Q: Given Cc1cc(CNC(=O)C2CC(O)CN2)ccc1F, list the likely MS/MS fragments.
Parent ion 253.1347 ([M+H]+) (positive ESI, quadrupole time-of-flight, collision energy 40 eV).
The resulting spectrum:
strong (>30%): 86.060 123.061
medium (5-30%): 68.050 77.039 103.055
weak (<5%): 97.045
